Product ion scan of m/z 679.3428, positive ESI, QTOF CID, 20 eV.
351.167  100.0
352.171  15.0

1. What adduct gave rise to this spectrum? [2M+Na]+
2. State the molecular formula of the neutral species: C17H23F3N2O
3. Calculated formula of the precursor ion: C34H46F6N4NaO2+
